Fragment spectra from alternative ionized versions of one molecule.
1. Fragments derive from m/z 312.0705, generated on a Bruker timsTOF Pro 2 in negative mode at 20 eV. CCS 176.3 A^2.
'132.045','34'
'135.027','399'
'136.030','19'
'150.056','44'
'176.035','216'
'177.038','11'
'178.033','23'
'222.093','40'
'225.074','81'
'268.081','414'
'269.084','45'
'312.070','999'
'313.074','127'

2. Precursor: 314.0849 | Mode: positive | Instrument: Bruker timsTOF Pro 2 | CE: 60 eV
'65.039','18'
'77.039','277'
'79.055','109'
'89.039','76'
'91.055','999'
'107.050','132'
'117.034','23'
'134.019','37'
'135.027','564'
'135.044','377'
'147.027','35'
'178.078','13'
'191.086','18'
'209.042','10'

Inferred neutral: 313.0778 from 312.0705 as [M-H]-; 313.0776 from 314.0849 as [M+H]+
Q: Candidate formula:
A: C17H15NO3S
Q: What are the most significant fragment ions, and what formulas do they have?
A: from the [M-H]- precursor, 268.081 C16H14NOS-, 222.093 C15H12NO-, 176.035 C9H6NO3-, 150.056 C8H8NO2-, 135.027 C8H7S-
Q: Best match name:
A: 3-{[(2,3-dihydro-1-benzothiophen-3-yl)formamido]methyl}benzoic acid
Q: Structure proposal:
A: O=C(O)c1cccc(CNC(=O)C2CSc3ccccc32)c1
